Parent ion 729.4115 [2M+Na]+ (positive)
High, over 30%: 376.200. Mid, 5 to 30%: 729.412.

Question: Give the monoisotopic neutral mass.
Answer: 353.2103
Question: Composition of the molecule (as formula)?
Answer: C21H27N3O2
Question: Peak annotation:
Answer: 376.200 C21H27N3NaO2+
Question: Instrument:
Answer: Bruker timsTOF Pro 2
Question: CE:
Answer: 20 eV
Question: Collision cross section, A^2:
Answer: 275.2
